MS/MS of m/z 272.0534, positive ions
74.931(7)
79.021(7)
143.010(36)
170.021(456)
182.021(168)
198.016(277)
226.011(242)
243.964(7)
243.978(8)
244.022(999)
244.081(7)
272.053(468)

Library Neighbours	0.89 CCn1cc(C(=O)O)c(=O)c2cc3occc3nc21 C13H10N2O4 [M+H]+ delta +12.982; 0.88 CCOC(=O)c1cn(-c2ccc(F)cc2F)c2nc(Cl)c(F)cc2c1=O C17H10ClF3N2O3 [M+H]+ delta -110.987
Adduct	[M+H]+
Neutral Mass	271.0456
Candidate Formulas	C12H8F3NO3 (+1.8 ppm), C9H18ClNO2S2 (-2.3 ppm), C10H10F5NS (+2.6 ppm); 18 CHNOPSFCl formulas within 5 ppm
Formula	C12H8F3NO3
Precursor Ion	C12H9F3NO3+
Smiles	CCOC(=O)c1c[nH]c2c(F)c(F)c(F)cc2c1=O
Name	ethyl 6,7,8-trifluoro-4-hydroxyquinoline-3-carboxylate
Instrument	Orbitrap ID-X
Collision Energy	NCE 15/20/30/60 merged
